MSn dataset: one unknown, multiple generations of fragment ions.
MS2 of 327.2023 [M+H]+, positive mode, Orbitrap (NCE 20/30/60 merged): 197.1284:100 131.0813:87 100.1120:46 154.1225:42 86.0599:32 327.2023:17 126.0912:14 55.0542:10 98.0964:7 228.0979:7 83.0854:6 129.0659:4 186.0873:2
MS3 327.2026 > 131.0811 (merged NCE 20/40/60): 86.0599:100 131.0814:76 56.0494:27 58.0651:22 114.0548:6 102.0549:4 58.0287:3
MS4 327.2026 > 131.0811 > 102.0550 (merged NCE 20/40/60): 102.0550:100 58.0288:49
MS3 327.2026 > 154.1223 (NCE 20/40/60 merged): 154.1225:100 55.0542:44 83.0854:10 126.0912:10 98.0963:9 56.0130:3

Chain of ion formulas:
C15H27N4O4+ -(C10H16N2O2)-> C5H11N2O2+ -(CH3N)-> C4H8NO2+
C15H27N4O4+ -(C6H11N3O3)-> C9H16NO+
{"formula": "C15H26N4O4", "smiles": "NC(=O)C1CN(C(=O)NCCC(=O)N2CCCCCC2)CCO1"}
